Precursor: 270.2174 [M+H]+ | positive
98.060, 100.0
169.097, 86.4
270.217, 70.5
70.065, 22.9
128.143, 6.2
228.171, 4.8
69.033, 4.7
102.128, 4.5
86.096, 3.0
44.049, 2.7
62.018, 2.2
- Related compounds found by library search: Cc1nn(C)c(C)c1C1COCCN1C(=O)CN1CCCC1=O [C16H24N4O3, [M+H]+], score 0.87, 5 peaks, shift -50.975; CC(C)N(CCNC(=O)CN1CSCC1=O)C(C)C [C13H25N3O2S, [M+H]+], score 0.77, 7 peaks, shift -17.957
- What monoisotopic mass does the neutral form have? 269.2103
- Which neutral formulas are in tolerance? C14H27N3O2 (-0.8 ppm), C7H24FN9O (+5.0 ppm)
- Which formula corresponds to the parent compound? C14H27N3O2
- Indicative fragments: 70.065 = pyrrolinium (proline/pyrrolidine immonium)
- Structural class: Organic acids and derivatives > Carboxylic acids and derivatives > Amino acids, peptides, and analogues
- Candidate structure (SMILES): CC(C)N(CCNC(=O)CN1CCCC1=O)C(C)C
- Record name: pramiracetam
- Instrument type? Orbitrap ID-X
- Energy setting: NCE 20/30/60 merged
